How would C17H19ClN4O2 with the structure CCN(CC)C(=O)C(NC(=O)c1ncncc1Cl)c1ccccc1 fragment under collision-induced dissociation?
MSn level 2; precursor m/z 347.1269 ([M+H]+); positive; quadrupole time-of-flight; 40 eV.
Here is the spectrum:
74.096 = 377
79.054 = 98
85.979 = 97
91.054 = 39
107.049 = 303
112.990 = 1000
132.045 = 32
134.098 = 63
140.001 = 94
140.986 = 669
162.128 = 684
203.039 = 55
246.043 = 464
